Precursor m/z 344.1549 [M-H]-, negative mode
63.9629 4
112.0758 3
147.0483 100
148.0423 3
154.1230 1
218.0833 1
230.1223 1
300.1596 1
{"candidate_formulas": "C16H27NO5S (+3.4 ppm), C18H24N3O2P (+4.5 ppm), C11H28ClN5O3S (+5.9 ppm), C17H28FNOS2 (+7.4 ppm); 46 CHNOPSFCl formulas within 10 ppm", "formula": "C16H27NO5S", "fragments": "148.0423 C5H10NO2S-, 147.0483 C6H11O2S-, 63.9629 O2S-", "groups": "carboxylic acid, amide, sulfone, piperidine", "smiles": "O=S(=O)(C1CCCCC1)C1CCN(C(=O)C(C)(C)C(=O)O)CC1", "instrument": "Bruker timsTOF Pro 2", "collision_energy": "40 eV", "ccs": "263.9"}
